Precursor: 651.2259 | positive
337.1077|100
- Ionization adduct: [2M+Na]+
- Which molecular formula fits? C16H15FN4O2
- MS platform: Bruker timsTOF Pro 2
- Which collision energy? 60 eV
- Collision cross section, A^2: 234.8
